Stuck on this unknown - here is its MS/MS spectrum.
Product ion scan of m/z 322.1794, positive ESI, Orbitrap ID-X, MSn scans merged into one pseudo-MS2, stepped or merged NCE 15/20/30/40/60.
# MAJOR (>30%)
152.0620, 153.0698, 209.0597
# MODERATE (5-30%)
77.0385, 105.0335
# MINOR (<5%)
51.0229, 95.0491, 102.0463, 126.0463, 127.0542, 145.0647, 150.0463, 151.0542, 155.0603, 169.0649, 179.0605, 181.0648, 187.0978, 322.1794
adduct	[M+H]+
neutral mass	321.1729
precursor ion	C21H24NO2+
fragments	209.0597 C14H9O2+, 153.0698 C12H9+, 152.0620 C12H8+
diagnostic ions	105.0335 = benzoyl; 77.0385 = phenyl
formula	C21H23NO2
rdbe	11
groups	lactam; alcohol; benzene ring
smiles	CC1CCC(N2C(=O)c3ccccc3C2(O)c2ccccc2)CC1
name	3-hydroxy-2-(4-methylcyclohexyl)-3-phenyl-1-isoindolinone
